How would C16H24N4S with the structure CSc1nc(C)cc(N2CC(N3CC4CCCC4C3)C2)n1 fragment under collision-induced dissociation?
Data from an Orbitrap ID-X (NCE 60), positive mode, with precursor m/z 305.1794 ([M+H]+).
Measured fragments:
168.059 100
124.112 40
139.032 32
136.112 15
196.091 13
81.069 12
150.102 11
150.128 10
